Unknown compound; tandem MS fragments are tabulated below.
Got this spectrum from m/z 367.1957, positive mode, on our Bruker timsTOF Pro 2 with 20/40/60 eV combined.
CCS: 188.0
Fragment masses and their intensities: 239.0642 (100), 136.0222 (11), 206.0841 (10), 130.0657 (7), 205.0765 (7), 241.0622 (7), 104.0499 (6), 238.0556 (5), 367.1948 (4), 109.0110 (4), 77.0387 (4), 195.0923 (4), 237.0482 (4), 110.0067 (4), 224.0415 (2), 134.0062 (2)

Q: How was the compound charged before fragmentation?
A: [M+H]+
Q: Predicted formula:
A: C21H26N4S
Q: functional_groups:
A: secondary amine; tertiary amine; benzene ring; piperidine; thiophene; pyrazole
Q: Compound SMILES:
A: CCN1CCC(NCc2cn(-c3ccccc3)nc2-c2cccs2)CC1
